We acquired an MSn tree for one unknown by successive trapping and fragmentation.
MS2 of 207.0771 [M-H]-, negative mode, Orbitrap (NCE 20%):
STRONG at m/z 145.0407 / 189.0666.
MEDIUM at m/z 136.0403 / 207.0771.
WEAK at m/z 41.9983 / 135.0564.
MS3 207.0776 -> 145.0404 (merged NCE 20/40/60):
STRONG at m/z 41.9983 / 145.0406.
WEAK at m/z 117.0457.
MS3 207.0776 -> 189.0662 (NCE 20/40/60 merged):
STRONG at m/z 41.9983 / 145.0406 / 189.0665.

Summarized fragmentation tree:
C10H11N2O3- -(C2H6O2)-> C8H5N2O-
C10H11N2O3- -(H2O)-> C10H9N2O2-
{"formula": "C10H12N2O3", "class": "Benzoic acids and derivatives", "name": "Anthraniloylalanin", "smiles": "CC(NC(=O)c1ccccc1N)C(=O)O"}
